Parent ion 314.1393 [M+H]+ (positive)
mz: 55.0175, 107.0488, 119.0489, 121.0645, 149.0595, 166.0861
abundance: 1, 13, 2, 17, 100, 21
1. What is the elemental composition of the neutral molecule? C18H19NO4
2. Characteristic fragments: 107.0488 = hydroxybenzyl
3. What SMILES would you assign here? C(Cc1ccc2c(c1)OCO2)NC(=O)c1ccccc1CCO
4. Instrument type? Orbitrap ID-X
5. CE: NCE 30%
